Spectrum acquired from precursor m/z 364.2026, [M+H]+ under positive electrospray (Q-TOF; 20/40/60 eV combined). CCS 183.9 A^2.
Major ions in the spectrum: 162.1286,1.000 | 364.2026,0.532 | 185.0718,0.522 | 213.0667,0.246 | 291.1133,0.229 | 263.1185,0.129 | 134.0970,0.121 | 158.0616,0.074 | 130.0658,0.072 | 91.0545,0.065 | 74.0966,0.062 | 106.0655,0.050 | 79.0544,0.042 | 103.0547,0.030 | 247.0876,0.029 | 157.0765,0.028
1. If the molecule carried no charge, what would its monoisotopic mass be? 363.1947
2. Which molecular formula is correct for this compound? C22H25N3O2
3. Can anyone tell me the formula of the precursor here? C22H26N3O2+
4. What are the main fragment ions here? 291.1133 C18H15N2O2+, 263.1185 C17H15N2O+, 213.0667 C12H9N2O2+, 185.0718 C11H9N2O+, 162.1286 C11H16N+
5. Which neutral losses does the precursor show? C4H11N (diethylamine) to 291.1133
6. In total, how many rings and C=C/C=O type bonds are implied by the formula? 12
7. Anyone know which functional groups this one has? amide, tertiary amine, benzene ring
8. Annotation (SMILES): c1(C)ccc(-c2ncco2)cc1NC(=O)C(c1ccccc1)N(CC)CC
